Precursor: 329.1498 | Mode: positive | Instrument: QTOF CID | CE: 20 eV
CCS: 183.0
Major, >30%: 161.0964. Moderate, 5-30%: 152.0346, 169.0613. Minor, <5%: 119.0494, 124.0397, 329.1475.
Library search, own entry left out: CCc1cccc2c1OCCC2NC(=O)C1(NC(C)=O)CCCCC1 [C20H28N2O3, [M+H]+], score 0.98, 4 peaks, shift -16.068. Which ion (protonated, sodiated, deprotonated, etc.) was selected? [M+H]+. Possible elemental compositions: C18H20N2O4 (+0.7 ppm), C13H23F3N2O2S (-2.2 ppm), C10H24N4O6S (+2.6 ppm), C11H25N2O7P (+7.9 ppm), C10H21FN4O7 (+9.4 ppm); 52 CHNOPSFCl formulas within 10 ppm. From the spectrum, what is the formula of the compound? C18H20N2O4. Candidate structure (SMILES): CC1(C)CC(NC(=O)c2ccoc2CC(N)=O)c2ccccc2O1.
